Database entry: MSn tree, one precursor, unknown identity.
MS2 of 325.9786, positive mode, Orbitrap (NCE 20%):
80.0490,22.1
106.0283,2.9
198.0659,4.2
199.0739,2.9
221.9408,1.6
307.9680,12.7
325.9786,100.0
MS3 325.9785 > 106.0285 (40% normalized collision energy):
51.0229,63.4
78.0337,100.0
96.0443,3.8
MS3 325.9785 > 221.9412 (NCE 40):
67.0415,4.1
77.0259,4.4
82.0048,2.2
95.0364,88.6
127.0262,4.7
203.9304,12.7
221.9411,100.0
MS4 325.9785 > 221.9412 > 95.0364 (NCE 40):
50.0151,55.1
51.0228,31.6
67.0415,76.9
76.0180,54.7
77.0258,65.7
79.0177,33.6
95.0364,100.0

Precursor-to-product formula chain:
C11H9IN3O+ -(C5H5IN2)-> C6H4NO+
- Identify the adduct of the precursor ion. [M+H]+
- From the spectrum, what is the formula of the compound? C11H8IN3O
- Canonical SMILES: O=C(Nc1ccc(I)cn1)c1cccnc1
- What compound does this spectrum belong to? N-(5-iodopyridin-2-yl)pyridine-3-carboxamide
